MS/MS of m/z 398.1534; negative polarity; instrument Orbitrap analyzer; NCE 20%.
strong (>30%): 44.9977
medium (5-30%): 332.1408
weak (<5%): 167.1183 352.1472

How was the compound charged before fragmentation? [M+HCOO]-. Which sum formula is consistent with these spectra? C17H21F2N3O3. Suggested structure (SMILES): O=C(NC1CC1)C1CCCN(C(=O)c2cccnc2OCC(F)F)C1.
